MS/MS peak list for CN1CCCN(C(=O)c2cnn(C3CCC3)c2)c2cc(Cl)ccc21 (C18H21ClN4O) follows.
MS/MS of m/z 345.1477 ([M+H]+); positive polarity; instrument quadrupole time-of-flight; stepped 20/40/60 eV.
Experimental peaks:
STRONG [> 30 %]: m/z 149.072
MEDIUM [5–30 %]: m/z 95.025 [C4H3N2O+] 197.085 [C10H14ClN2+] 345.149 [C18H22ClN4O+]
WEAK [≤ 5 %]: m/z 291.101 [C14H16ClN4O+]
Collision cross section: 182.1
